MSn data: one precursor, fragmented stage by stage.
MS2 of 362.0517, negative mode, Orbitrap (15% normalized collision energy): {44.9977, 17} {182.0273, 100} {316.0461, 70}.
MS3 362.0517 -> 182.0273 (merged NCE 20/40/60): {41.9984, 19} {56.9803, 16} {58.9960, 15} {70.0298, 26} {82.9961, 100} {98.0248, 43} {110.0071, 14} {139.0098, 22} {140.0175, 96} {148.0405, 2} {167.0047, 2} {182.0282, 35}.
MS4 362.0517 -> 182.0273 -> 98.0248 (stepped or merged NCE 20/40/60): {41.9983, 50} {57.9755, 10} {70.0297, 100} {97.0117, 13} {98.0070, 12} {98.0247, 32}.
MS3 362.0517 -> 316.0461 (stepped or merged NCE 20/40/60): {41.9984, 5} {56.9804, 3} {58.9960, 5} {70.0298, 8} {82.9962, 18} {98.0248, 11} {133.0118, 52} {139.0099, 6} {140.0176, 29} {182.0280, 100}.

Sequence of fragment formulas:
C17H16NO4S2- -(C9H8O2S)-> C8H8NO2S- -(C4H4S)-> C4H4NO2-
C17H16NO4S2- -(CH2O2)-> C16H14NO2S2-
Identify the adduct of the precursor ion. [M+HCOO]-
Empirical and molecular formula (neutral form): C16H15NO2S2
Output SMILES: CC(O)(CNC(=O)c1ccsc1)c1cc2ccccc2s1
